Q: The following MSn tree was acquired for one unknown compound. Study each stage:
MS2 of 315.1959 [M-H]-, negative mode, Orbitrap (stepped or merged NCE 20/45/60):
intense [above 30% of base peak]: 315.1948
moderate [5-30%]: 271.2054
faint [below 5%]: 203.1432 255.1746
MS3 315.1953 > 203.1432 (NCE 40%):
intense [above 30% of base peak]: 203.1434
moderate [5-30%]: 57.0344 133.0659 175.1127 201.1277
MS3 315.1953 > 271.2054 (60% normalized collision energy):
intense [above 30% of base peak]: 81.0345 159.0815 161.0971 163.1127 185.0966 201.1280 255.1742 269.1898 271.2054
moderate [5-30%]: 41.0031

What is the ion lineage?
C20H27O3- -(C6H8O2)-> C14H19O-
C20H27O3- -(CO2)-> C19H27O-
{"formula": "C20H28O3", "class": "Diterpenoids", "smiles": "C(=O)(O)C1(C)CCCC2(C)C3=CC(=O)C(C)(C=C)CC3CCC12"}
